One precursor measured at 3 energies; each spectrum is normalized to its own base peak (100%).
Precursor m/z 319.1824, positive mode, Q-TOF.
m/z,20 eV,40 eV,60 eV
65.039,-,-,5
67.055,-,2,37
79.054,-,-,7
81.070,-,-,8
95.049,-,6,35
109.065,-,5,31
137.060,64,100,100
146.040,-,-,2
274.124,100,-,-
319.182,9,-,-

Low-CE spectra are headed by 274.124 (C16H17FNO2+); high-CE spectra are headed by 137.060 (C8H9O2+).
adduct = [M+H]+
fragments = 274.124 C16H17FNO2+; 137.060 C8H9O2+; 109.065 C7H9O+; 95.049 C6H7O+; 67.055 C5H7+
formula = C18H23FN2O2
smiles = c1(C(=O)NCC(c2cccc(F)c2)N(C)C)c(C)oc(C)c1C
